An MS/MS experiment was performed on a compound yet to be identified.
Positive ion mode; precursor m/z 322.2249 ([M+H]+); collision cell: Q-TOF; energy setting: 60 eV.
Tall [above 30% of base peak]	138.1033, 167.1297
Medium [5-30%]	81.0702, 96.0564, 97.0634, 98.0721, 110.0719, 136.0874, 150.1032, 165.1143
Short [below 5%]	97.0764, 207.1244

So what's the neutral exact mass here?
321.2165
PRECURSOR_FORMULA:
C16H28N5O2+
Annotate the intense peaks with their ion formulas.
167.1297 C8H15N4+; 165.1143 C8H13N4+; 138.1033 C7H12N3+; 136.0874 C7H10N3+; 110.0719 C5H8N3+; 98.0721 C4H8N3+; 97.0634 C6H9O+; 96.0564 C4H6N3+
Anyone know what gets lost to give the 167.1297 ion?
C8H13NO2
Provide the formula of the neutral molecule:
C16H27N5O2
Groups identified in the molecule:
amide, piperidine
SMILES:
Cc1nc(C2CCCN(C(=O)CNC(=O)CCC(C)C)C2)n[nH]1
